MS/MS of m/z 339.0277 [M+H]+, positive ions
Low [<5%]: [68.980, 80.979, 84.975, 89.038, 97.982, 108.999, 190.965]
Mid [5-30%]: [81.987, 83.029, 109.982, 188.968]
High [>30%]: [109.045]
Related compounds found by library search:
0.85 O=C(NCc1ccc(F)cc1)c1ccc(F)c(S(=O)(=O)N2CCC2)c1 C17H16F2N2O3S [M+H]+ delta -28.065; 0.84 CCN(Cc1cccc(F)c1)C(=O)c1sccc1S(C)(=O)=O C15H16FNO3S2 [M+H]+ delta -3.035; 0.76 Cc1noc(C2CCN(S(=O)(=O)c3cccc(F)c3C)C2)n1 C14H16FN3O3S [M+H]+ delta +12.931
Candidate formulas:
C15H7N4O4P (-0.2 ppm), C14H11FN2O3S2 (+2.7 ppm), C10H7F4N4O3P (+3.7 ppm), C9H9F3N6OS2 (-8.0 ppm); 128 CHNOPSFCl formulas within 10 ppm
Based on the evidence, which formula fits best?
C14H11FN2O3S2
Notable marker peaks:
109.045 = fluorobenzyl
Structure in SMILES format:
CS(=O)(=O)c1cc(-c2nc(Cc3ccccc3F)no2)cs1
MS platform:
Bruker timsTOF Pro 2
CE:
60 eV
CCS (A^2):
176.1
